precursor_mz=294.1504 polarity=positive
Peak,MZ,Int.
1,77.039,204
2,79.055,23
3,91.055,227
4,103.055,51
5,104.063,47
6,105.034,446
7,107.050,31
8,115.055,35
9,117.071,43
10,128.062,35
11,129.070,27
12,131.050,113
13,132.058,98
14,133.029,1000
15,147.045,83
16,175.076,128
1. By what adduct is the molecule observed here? [M+H]+
2. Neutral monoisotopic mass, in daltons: 293.1427
3. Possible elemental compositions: C16H20FNO3 (+1.4 ppm), C13H21F2NO4 (-2.5 ppm), C11H21ClFN5O (+4.3 ppm), C19H19NO2 (+5.3 ppm), C9H23N7S2 (-8.6 ppm); 18 CHNOPSFCl formulas within 10 ppm
4. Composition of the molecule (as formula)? C16H20FNO3
5. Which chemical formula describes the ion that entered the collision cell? C16H21FNO3+
6. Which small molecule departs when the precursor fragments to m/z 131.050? C10H13NO
7. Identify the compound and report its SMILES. C1(C)(C)COc2c(C(=O)N3CCC(F)(CO)C3)cccc21
8. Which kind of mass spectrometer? Bruker timsTOF Pro 2
9. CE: 60 eV
10. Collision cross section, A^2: 168.4
